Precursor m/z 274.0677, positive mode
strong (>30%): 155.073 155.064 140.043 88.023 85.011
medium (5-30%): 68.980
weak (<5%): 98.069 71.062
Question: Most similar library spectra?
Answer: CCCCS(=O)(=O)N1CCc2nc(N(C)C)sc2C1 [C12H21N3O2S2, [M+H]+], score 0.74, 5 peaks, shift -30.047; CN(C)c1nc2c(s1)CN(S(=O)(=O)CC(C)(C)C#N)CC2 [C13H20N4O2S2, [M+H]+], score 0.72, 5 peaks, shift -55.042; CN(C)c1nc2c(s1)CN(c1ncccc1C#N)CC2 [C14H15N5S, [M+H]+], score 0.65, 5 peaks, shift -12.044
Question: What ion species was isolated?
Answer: [M+H-CH3OH]+
Question: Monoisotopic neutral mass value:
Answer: 305.0868
Question: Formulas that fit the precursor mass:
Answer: C8H15ClF3N5O2 (0.0 ppm), C11H19N3O3S2 (-0.5 ppm), C9H20ClNO8 (-3.6 ppm); 50 CHNOPSFCl formulas within 10 ppm
Question: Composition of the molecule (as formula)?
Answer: C11H19N3O3S2
Question: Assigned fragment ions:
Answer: 155.064 C7H11N2S+, 88.023 C3H6NS+
Question: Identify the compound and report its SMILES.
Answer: COCCS(=O)(=O)N1CCc2nc(N(C)C)sc2C1
Question: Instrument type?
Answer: Bruker timsTOF Pro 2
Question: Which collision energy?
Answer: 60 eV
Question: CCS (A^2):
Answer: 157.9
